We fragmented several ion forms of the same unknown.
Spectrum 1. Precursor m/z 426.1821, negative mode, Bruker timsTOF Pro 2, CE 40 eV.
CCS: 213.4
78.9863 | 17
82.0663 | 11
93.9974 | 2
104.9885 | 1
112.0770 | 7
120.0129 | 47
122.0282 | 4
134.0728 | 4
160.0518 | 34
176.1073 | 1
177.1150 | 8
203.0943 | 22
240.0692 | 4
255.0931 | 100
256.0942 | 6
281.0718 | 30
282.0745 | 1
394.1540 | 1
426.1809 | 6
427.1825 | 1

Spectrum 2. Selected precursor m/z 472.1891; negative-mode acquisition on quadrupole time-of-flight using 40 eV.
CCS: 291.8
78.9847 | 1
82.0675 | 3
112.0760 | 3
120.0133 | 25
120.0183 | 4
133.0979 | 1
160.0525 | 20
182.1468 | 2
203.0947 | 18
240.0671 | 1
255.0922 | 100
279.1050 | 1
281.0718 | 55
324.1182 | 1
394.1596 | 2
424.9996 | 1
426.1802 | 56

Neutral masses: 427.1894 from 426.1821 as [M-H]-, 427.1909 from 472.1891 as [M+HCOO]-.
Question: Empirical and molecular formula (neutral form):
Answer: C18H29N5O5S
Question: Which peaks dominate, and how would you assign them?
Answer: from the [M-H]- precursor, 281.0718 C11H13N4O3S-, 203.0943 C10H11N4O-, 160.0518 C8H6N3O-, 120.0129 C3H6NO2S-, 78.9863 CH3O2S-
Question: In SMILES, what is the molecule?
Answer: COCCC1COCCN1C(=O)Nc1ccc(N2CCN(S(C)(=O)=O)CC2)nc1
Question: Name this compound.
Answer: N-[6-(4-methanesulfonylpiperazin-1-yl)pyridin-3-yl]-3-(2-methoxyethyl)morpholine-4-carboxamide
